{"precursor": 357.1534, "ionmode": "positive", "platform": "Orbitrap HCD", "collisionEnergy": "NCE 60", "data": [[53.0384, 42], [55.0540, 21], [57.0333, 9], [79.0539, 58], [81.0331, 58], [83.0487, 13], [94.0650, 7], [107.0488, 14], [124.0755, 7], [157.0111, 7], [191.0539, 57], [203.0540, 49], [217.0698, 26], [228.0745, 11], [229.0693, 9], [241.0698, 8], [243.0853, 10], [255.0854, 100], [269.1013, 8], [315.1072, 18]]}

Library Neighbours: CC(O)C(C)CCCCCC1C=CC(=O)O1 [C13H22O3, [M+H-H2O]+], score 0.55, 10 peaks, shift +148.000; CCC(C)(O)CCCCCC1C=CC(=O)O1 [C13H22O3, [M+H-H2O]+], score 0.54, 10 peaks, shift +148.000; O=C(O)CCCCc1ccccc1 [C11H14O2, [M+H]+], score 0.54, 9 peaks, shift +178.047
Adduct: [M+H]+
Formula: C16H19F3N4O2
Fragments: 255.0854 C11H10F3N4+, 81.0331 C5H5O+, 79.0539 C6H7+
Class: Organic nitrogen compounds > Organonitrogen compounds > Amines
Name: Ketohexokinase inhibitor 1
Smiles: CC1CCN1c1nc(N2CC3C(CC(=O)O)C3C2)cc(C(F)(F)F)n1
